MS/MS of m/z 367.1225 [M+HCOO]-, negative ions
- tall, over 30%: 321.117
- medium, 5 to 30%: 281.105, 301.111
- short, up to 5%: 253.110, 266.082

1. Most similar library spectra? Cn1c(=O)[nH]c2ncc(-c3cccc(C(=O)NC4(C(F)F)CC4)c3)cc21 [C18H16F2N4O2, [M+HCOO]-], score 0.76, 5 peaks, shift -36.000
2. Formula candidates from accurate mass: C15H16F2N4O2 (+0.5 ppm), C11H21F3O7 (+1.1 ppm), C15H24F2OS2 (+2.0 ppm), C18H18N4S (-2.9 ppm), C18H15FN4O (+4.1 ppm); 25 CHNOPSFCl formulas within 5 ppm
3. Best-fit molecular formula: C15H16F2N4O2
4. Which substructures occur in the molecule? amide, benzene ring, pyrazole
5. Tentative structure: CC(=O)Nc1cc(C(=O)Nc2cnn(C)c2C(F)F)ccc1C
6. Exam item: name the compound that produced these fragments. N-[5-(difluoromethyl)-1-methyl-1H-pyrazol-4-yl]-3-acetamido-4-methylbenzamide
7. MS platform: Orbitrap ID-X
8. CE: NCE 20%
